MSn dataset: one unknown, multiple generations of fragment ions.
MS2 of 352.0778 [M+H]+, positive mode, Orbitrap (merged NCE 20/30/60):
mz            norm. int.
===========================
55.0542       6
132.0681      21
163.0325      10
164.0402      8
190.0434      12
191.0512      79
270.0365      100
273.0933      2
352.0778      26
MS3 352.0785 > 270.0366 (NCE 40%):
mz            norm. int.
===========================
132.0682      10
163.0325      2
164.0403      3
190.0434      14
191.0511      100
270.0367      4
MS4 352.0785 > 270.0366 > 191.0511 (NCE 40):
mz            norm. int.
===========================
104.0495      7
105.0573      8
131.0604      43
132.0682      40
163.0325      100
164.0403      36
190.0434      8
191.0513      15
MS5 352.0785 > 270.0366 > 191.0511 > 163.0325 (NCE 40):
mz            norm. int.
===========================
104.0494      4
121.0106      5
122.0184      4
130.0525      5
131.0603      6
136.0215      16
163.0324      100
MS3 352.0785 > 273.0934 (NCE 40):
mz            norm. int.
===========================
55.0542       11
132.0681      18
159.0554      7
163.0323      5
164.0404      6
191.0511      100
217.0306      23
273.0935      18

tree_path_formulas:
C15H18N3O3S2+ -(C5H6O)-> C10H12N3O2S2+ -(CH3O2S)-> C9H9N3S+ -(CH2N)-> C8H7N2S+
C15H18N3O3S2+ -(CH3O2S)-> C14H15N3OS+
FORMULA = C15H17N3O3S2
SMILES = O=S(C)(=O)Nc1ccc(-c2csc(NC(=O)CCC=C)n2)cc1
NAME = N-[4-(4-methanesulfonamidophenyl)-1,3-thiazol-2-yl]pent-4-enamide
